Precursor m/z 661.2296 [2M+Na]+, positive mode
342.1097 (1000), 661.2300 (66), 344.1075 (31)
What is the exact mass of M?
319.1200
MolecularFormula:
C15H18ClN5O
Instrument:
Bruker timsTOF Pro 2
Collision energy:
20/40/60 eV combined
Collision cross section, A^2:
265.5
